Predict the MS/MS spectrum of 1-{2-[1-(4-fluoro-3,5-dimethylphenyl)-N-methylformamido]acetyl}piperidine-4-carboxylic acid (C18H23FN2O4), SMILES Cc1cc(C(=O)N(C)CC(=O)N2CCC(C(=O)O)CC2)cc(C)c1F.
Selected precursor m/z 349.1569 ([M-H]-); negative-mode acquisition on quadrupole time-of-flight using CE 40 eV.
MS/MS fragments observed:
over 30%: m/z 128.072
5 to 30%: m/z 123.061,166.075,192.083,290.144
up to 5%: m/z 179.075,180.083,194.099
